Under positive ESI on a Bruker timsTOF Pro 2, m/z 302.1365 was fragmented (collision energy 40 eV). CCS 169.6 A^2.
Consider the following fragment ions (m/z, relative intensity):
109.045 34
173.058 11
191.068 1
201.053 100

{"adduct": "[M+H]+", "formula": "C15H18F3NO2", "smiles": "O=C(c1ccc(CCC(F)(F)F)cc1)N1CCC(CO)C1"}
